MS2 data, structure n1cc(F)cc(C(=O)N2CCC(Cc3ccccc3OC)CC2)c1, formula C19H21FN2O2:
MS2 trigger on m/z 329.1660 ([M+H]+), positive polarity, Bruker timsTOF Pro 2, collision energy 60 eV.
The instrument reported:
High, > 30 %:
91.055 [C7H7+], 96.025 [C5H3FN+]
Mid, 5–30 %:
76.019 [C5H2N+], 124.020 [C6H3FNO+]
Low, ≤ 5 %:
75.011 [C5HN+], 77.039, 121.065 [C8H9O+], 126.035 [C6H5FNO+]
